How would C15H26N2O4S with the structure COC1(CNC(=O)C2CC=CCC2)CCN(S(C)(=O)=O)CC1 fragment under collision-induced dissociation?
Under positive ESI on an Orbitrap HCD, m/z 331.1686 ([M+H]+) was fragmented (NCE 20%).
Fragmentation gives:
299.142 100 C14H23N2O3S+
191.085 51 C7H15N2O2S+
81.070 15 C6H9+
174.059 13 C7H12NO2S+
192.138 5 C12H18NO+
109.065 5 C7H9O+
